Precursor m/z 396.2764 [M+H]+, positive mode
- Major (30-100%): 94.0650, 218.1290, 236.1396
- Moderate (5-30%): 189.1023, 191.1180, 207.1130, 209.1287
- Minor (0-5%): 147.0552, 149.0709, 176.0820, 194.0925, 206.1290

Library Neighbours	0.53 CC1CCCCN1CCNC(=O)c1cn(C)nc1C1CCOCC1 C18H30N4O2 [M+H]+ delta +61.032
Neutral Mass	395.2685
Candidate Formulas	C15H35ClFN9 (+0.8 ppm), C23H33N5O (+1.6 ppm), C19H38FNO6 (+2.0 ppm), C23H41NS2 (+2.7 ppm), C22H38ClN3O (-3.1 ppm); 13 CHNOPSFCl formulas within 5 ppm
Formula	C23H33N5O
Fragments	218.1290 C12H16N3O+; 189.1023 C11H13N2O+; 94.0650 C6H8N+
Smiles	CCCn1nc(C(=O)N2CCCCC2)c2c1CCC(NCCc1ccncc1)C2
Instrument	Orbitrap ID-X
Collision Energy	60% (normalized)
